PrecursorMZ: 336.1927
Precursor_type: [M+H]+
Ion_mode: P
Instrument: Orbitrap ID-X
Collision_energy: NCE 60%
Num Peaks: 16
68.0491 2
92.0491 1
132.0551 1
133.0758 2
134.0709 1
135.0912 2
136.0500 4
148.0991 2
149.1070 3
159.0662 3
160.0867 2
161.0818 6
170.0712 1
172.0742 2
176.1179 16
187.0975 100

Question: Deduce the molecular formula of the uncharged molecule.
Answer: C18H21N7
Question: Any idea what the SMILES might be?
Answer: Cc1nc(C2CC2)cc(N2CCN(c3nccn4nccc34)CC2)n1
